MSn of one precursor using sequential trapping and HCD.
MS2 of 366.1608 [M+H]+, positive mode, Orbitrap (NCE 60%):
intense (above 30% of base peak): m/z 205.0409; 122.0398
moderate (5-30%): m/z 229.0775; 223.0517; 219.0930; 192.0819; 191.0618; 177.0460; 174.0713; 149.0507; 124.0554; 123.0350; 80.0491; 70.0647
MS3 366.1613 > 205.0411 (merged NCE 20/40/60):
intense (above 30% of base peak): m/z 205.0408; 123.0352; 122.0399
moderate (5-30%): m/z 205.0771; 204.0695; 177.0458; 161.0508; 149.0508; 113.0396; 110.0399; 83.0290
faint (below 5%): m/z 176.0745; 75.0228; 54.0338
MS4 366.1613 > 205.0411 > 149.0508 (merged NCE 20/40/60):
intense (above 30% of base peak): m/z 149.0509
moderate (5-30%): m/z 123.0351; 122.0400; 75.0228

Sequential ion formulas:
C21H21FN3O2+ -(C11H15N)-> C10H6FN2O2+ -(C2O2)-> C8H6FN2+
Formula	C21H20FN3O2
Smiles	Fc1ccc(-n2cc(OCCC)c(C(=O)N3CCc4ccccc43)n2)cc1
